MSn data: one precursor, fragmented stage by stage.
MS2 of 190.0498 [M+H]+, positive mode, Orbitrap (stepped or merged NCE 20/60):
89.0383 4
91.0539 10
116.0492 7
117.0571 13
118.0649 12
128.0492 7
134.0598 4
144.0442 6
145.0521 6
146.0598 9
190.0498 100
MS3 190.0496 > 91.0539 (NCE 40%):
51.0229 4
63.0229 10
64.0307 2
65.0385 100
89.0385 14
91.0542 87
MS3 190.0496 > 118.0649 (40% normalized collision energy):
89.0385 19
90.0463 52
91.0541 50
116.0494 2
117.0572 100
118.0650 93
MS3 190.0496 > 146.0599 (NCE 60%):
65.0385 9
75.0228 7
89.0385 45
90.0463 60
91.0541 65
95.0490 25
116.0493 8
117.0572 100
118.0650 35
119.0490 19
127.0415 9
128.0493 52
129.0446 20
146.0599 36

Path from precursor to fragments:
C10H8NO3+ -(C2O3)-> C8H8N+
C10H8NO3+ -(CO2)-> C9H8NO+
Formula	C10H7NO3
Smiles	O=C(O)c1ccc(O)c2ncccc12
